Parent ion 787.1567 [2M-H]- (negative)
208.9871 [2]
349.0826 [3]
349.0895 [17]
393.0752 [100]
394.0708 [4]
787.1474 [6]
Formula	C15H17F3N2O5S
Instrument	Bruker timsTOF Pro 2
Collision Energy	20 eV
Ccs	248.6
